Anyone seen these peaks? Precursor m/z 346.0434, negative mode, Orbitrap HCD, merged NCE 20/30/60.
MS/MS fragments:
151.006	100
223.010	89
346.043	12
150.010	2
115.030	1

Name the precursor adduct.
[M-H]-
Enter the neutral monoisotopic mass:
347.0495
Deduce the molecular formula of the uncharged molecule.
C16H14ClN3O2S
Which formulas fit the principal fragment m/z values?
223.010 C10H8ClN2S-
m/z 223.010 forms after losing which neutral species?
C6H5NO2
Inferred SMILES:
O=C(Cc1csc(Nc2cccc(Cl)c2)n1)NCc1ccco1
